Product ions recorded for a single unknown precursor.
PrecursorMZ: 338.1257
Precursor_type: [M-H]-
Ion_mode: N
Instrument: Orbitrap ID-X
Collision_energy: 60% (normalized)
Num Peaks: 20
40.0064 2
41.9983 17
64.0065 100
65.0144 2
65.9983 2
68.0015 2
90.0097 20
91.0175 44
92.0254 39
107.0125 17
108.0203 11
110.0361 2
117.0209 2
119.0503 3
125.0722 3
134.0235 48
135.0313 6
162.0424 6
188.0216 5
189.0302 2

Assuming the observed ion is [M-H]-, M is 338.1257 + 1.0073 = 339.1330 Da.
Within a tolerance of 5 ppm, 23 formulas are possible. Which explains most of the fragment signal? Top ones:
C17H17N5O3 -0.5 ppm, 100%
C12H18ClN9O +2.0 ppm, 100%
C11H18N9O2P +2.6 ppm, 100%
C14H18FN5O4 -3.9 ppm, 100%
Candidate C17H17N5O3 preferred (-0.5 ppm, RDBE 12); candidates such as C12H18ClN9O achieve the same coverage only with more heteroatom kinds.
Proposed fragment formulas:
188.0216 C7H2N5O2-, loss of C10H14O
162.0424 C6H4N5O-, loss of C11H12O2
135.0313 C5H3N4O-, loss of C12H13NO2
134.0235 C5H2N4O-, loss of C12H14NO2
41.9983 CNO-, loss of C16H16N4O2; cyanate
Fragment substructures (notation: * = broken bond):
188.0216 *Oc1nccn2c(CNC(*)=O)nnc12
162.0424 *NCc1nnc2c(O*)nccn12
135.0313 *Oc1nccn2c(*)nnc12
134.0235 *Oc1nccn2c(*)nnc12
The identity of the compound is CCOc1nccn2c(CNC(=O)c3ccc(C(C)=O)cc3)nnc12, formula C17H17N5O3.
